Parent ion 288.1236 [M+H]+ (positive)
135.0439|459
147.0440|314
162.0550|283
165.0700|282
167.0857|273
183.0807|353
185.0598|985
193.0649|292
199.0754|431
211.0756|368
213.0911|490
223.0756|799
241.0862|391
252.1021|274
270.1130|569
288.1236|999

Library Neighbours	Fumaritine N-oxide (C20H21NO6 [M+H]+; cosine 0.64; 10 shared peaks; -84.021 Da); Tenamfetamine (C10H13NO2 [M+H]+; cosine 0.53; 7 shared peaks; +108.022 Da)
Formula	C16H17NO4
Precursor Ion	C16H18NO4+
Fragments	270.1130 C16H16NO3+; 223.0756 C15H11O2+; 213.0911 C14H13O2+; 185.0598 C12H9O2+; 135.0439 C8H7O2+
Name	Hippagine
Smiles	OC1C=C2C3CN(Cc4cc5c(cc43)OCO5)C2CC1O
Reported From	Pancratium maritimum, Pancratium canariense and others
Instrument	Orbitrap ID-X
Collision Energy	45% (normalized)
